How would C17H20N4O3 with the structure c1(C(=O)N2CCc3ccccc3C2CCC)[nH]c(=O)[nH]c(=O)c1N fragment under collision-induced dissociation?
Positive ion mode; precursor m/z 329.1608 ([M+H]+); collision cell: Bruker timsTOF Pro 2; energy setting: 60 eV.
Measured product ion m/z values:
Large (> 30 %) at m/z 91.055 [C7H7+],115.055 [C9H7+],117.070 [C9H9+].
Medium (5–30 %) at m/z 70.040,83.025 [C3H3N2O+],105.070 [C8H9+],109.004 [C4HN2O2+],126.031 [C4H4N3O2+],129.071 [C10H9+].
Small (≤ 5 %) at m/z 130.079 [C10H10+],131.087 [C10H11+],134.097 [C9H12N+],154.025 [C5H4N3O3+].
CCS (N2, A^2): 175.9
